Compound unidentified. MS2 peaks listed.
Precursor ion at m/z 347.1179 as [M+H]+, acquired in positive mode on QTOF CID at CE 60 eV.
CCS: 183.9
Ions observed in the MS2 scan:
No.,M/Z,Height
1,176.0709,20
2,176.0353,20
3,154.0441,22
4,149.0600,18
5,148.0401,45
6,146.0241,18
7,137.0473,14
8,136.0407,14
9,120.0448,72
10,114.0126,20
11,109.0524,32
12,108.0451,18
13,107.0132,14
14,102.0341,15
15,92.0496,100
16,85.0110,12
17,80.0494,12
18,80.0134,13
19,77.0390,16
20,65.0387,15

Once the [M+H]+ adduct is accounted for, M = 347.1179 - 1.0073 = 346.1106 Da.
Entry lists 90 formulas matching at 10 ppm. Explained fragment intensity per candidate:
C13H19FN4O4S -1.4 ppm, 100%
C16H18N4O3S +1.9 ppm, 100%
C11H13F3N8O2 -2.1 ppm, 100%
C14H23N2O4PS -2.9 ppm, 100%
C12H17F2N6O2P -3.6 ppm, 100%
Both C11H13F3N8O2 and C16H18N4O3S rationalize the MS/MS pattern to the same extent, and the correct formula is C16H18N4O3S (+1.9 ppm, RDBE 10).
Main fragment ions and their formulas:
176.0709 C10H10NO2+, loss of C6H9N3OS
176.0353 C9H6NO3+, loss of C7H13N3S
154.0441 C6H8N3S+, loss of C10H11NO3
148.0401 C8H6NO2+, loss of C8H13N3OS
146.0241 C8H4NO2+, loss of C8H15N3OS
120.0448 C7H6NO+, loss of C9H13N3O2S
114.0126 C3H4N3S+, loss of C13H15NO3
108.0451 C6H6NO+, loss of C10H13N3O2S
92.0496 C6H6N+, loss of C10H13N3O3S
Best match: C=CCn1cnnc1SCC(=O)Nc1ccc2c(c1)OCCCO2 [C16H18N4O3S]
